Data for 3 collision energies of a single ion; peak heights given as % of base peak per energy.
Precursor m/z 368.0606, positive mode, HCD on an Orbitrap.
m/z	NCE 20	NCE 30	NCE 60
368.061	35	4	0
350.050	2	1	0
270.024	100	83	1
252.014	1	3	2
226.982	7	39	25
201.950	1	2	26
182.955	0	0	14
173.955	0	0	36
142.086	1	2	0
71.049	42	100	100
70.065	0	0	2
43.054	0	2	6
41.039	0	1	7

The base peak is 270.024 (C10H13BrN3O+) when the collision energy is low and 71.049 (C4H7O+) when it is high.
ADDUCT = [M+H]+
FRAGMENTS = 270.024 C10H13BrN3O+; 226.982 C8H8BrN2O+; 182.955 C6H4BrN2+; 71.049 C4H7O+
FORMULA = C15H18BrN3O3
SMILES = O=C(c1ccc(Br)cn1)N1CCN(C(=O)C2CCCO2)CC1
NAME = 1-(5-bromopyridine-2-carbonyl)-4-(oxolane-2-carbonyl)piperazine
